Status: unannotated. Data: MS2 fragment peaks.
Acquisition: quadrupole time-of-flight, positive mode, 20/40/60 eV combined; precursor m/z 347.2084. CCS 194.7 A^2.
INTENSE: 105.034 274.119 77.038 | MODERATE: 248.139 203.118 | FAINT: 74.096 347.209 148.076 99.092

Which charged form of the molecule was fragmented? [M+H]+. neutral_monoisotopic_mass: 346.2005. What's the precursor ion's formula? C18H27N4O3+. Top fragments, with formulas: 274.119 C14H16N3O3+, 105.034 C7H5O+, 77.038 C6H5+. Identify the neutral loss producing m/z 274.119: C4H11N. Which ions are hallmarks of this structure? 105.034 = benzoyl; 77.038 = phenyl. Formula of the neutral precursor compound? C18H26N4O3. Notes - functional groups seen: amide; imide; tertiary amine; urea; benzene ring; piperazine. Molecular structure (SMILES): CC(C)(C)NC(=O)NC(=O)CN1CCN(C(=O)c2ccccc2)CC1.
